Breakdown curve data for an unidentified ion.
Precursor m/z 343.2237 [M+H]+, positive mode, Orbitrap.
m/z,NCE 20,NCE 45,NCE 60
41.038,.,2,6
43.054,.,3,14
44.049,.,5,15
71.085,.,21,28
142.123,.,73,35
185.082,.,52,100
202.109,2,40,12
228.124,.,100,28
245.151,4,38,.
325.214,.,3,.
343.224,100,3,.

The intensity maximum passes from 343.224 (C18H27N6O+) at low energy to 185.082 (C10H9N4+) at high energy.
1. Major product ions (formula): 245.151 C12H17N6+; 228.124 C12H14N5+; 202.109 C10H12N5+; 185.082 C10H9N4+; 142.123 C8H16NO+; 71.085 C5H11+; 44.049 C2H6N+; 43.054 C3H7+
2. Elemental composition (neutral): C18H26N6O
3. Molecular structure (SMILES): CCC(CC)C(=O)NCCNc1ccc(Nc2cccc(C)n2)nn1
